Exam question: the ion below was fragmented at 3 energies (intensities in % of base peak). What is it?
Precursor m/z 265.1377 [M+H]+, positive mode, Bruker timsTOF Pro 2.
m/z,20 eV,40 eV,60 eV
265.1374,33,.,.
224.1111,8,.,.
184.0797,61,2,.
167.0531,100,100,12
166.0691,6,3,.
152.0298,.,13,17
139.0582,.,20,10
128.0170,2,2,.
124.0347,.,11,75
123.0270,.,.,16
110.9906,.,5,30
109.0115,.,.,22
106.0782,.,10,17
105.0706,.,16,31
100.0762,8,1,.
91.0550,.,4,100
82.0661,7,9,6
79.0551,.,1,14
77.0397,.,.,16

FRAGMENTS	184.0797 C9H14NOS+, 167.0531 C9H11OS+, 152.0298 C8H8OS+, 139.0582 C8H11S+, 124.0347 C7H8S+, 123.0270 C7H7S+, 110.9906 C5H3OS+
FORMULA	C14H20N2OS
SMILES	CC(C)(C)c1ccc(C(=O)NC(CC)CC#N)s1
